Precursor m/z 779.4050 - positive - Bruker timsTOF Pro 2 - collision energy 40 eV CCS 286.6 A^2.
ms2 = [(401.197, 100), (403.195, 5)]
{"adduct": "[2M+Na]+", "neutral_mass": "378.2074", "formula": "C21H31ClN2O2", "precursor_ion": "C42H62Cl2N4NaO4+", "rdbe": "7"}
